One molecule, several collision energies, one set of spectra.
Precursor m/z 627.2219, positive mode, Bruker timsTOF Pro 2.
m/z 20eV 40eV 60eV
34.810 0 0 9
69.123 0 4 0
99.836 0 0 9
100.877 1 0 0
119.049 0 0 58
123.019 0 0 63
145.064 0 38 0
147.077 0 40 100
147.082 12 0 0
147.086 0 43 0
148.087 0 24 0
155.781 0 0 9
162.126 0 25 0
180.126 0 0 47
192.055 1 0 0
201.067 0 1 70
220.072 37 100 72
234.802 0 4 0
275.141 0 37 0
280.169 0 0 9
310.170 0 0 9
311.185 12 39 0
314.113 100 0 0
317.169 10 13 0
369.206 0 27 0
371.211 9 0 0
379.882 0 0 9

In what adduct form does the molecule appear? [2M+H]+. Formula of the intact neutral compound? C16H15N3O4. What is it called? 5-[2-(4-hydroxyphenyl)pyrrolidine-1-carbonyl]pyrazine-2-carboxylic acid. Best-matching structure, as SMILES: O=C(O)c1cnc(C(=O)N2CCCC2c2ccc(O)cc2)cn1.
